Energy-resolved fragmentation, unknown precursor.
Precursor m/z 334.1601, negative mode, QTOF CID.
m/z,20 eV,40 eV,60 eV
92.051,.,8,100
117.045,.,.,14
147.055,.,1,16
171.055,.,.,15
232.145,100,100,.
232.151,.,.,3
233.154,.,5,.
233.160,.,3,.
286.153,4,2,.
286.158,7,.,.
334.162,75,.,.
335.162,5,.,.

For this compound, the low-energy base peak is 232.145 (C13H18N3O-) and the high-energy base peak is 92.051 (C6H6N-).
1. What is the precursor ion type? [M-H]-
2. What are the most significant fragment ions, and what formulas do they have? 232.145 C13H18N3O-, 171.055 C10H7N2O-, 147.055 C8H7N2O-, 117.045 C7H5N2-, 92.051 C6H6N-
3. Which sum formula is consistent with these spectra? C17H25N3O2S
4. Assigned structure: CSC(C)C(=O)Nc1ccc(C(=O)NCCN2CCCC2)cc1
